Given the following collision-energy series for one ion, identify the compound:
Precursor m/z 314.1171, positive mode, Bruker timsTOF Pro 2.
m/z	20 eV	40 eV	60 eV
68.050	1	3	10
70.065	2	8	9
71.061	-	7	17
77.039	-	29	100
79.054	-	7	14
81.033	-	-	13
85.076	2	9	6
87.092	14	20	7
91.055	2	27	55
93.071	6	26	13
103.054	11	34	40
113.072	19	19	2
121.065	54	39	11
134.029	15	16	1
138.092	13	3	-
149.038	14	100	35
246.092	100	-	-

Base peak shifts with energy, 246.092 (C9H16N3O3S+) first, then 77.039 (C6H5+) at the top of the ramp.
Adduct	[M+H]+
Fragments	246.092 C9H16N3O3S+, 138.092 C8H12NO+, 134.029 C4H8NO2S+, 121.065 C8H9O+, 113.072 C5H9N2O+, 103.054 C8H7+, 93.071 C7H9+, 91.055 C7H7+
Formula	C13H19N3O4S
Smiles	CC1C(=O)NCCN1S(=O)(=O)N1CCCC1c1ccco1
Name	4-{[2-(furan-2-yl)pyrrolidin-1-yl]sulfonyl}-3-methylpiperazin-2-one
